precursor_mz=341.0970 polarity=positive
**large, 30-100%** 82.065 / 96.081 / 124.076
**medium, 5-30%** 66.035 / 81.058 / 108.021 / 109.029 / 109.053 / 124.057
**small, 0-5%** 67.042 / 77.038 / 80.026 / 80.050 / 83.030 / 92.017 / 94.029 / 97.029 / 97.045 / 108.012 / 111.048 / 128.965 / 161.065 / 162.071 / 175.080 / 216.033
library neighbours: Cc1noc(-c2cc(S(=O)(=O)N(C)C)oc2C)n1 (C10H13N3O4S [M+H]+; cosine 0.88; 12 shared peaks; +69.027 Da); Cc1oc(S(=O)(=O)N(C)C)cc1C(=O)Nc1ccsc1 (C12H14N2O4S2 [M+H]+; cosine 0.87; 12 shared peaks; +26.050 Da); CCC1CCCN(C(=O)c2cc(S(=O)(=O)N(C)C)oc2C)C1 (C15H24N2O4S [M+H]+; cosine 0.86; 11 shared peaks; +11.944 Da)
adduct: [M+H]+
formula: C15H17FN2O4S
precursor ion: C15H18FN2O4S+
diagnostic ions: 77.038 = phenyl
smiles: Cc1cc(NC(=O)c2cc(S(=O)(=O)N(C)C)oc2C)ccc1F
instrument: Bruker timsTOF Pro 2
collision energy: 60 eV
ccs: 185.4
